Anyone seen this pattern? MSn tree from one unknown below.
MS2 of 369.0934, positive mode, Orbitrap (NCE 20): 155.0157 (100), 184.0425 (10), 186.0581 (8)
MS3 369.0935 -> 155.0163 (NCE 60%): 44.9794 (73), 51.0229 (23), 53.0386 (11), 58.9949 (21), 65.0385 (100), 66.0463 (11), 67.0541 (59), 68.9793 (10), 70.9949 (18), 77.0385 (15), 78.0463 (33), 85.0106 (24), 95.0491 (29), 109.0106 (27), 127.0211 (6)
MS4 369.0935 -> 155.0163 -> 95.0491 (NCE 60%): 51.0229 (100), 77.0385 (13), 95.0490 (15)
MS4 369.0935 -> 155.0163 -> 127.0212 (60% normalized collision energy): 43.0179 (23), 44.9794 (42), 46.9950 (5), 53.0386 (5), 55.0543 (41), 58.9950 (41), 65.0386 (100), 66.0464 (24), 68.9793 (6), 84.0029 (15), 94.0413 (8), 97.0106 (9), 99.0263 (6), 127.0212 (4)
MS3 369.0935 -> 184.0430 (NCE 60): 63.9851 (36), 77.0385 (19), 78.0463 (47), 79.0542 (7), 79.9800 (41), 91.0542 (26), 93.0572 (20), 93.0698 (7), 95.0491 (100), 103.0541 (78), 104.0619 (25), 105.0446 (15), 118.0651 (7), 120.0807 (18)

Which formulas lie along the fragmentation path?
C16H21N2O4S2+ -(C9H14N2O2S)-> C7H7O2S+ -(COS)-> C6H7O+
C16H21N2O4S2+ -(C9H14N2O2S)-> C7H7O2S+ -(CO)-> C6H7OS+
C16H21N2O4S2+ -(C8H11NO2S)-> C8H10NO2S+
Which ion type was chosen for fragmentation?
[M+H]+
Elemental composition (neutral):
C16H20N2O4S2
Compound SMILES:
Cc1sc(C(=O)O)cc1CN(C)C(C)c1ccc(S(N)(=O)=O)cc1
